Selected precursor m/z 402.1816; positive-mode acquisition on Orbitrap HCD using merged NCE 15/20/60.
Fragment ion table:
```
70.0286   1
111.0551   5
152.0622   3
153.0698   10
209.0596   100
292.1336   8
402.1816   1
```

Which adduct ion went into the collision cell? [M+H]+. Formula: C24H23N3O3. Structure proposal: Cc1nccc(OC2CCN(C(=O)c3ccccc3C(=O)c3ccccc3)CC2)n1.
